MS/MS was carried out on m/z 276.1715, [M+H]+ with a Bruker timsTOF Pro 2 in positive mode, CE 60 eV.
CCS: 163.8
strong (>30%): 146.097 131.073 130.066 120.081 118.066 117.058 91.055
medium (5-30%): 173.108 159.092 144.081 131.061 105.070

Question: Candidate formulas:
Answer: C12H22FN3O3 (-1.1 ppm), C15H21N3O2 (+3.1 ppm), C14H26ClNO2 (-3.6 ppm), C8H18FN9O (+8.7 ppm), C12H25N3O2S (-9.2 ppm); 9 CHNOPSFCl formulas within 10 ppm
Question: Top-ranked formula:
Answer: C15H21N3O2
Question: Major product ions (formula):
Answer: 159.092 C10H11N2+; 146.097 C10H12N+; 131.073 C9H9N+; 130.066 C9H8N+; 120.081 C8H10N+; 118.066 C8H8N+; 117.058 C8H7N+; 91.055 C7H7+
Question: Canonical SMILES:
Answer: CC(=O)NCc1ccccc1N1CCN(C(C)=O)CC1
Question: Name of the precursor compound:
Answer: N-{[2-(4-acetylpiperazin-1-yl)phenyl]methyl}acetamide
